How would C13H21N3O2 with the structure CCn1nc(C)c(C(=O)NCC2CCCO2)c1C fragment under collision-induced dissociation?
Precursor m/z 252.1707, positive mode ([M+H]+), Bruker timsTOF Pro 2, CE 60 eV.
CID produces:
{80.050:96, 82.029:139, 95.061:138, 97.076:547, 109.076:222, 122.048:188, 123.056:999, 124.100:101}
Ion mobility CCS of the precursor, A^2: 164.2
